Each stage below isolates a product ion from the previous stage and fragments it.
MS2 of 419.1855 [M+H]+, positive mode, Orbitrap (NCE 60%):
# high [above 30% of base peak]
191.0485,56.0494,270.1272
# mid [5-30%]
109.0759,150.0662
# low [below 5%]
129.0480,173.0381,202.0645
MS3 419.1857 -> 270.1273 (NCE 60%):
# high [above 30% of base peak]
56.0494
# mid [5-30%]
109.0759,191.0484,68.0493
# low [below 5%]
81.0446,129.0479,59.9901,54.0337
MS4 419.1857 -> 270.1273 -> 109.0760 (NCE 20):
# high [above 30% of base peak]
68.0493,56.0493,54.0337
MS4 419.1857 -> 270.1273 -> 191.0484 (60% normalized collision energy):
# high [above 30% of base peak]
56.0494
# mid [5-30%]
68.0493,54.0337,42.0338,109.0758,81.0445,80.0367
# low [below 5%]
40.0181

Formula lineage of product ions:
C19H27N6O3S+ -(C7H7N3O)-> C12H20N3O2S+ -(C6H11NO2S)-> C6H9N2+
Question: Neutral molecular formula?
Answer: C19H26N6O3S
Question: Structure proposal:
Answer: c12ccc(OCC3CCN(S(=O)(=O)c4cn(CC)c(C)n4)CC3)nn1cc(C)n2
